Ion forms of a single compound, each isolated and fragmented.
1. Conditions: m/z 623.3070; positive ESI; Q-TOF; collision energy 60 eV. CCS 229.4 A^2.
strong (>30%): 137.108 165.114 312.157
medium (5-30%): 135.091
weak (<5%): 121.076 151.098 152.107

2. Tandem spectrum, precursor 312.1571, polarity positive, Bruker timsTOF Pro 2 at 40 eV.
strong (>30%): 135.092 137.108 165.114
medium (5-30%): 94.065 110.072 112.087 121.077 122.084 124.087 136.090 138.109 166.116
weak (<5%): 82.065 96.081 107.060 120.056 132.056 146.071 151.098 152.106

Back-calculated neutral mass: 311.1499 from 623.3070 as [2M+H]+, 311.1498 from 312.1571 as [M+H]+.
{"formula": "C15H17N7O", "fragments": "from the [2M+H]+ precursor, 312.157 C15H18N7O+, 165.114 C8H13N4+", "smiles": "CCc1nnc2n1CCN(Cc1nc(-c3cccnc3)no1)C2", "name": "3-[5-({3-ethyl-5H,6H,7H,8H-[1,2,4]triazolo[4,3-a]pyrazin-7-yl}methyl)-1,2,4-oxadiazol-3-yl]pyridine"}
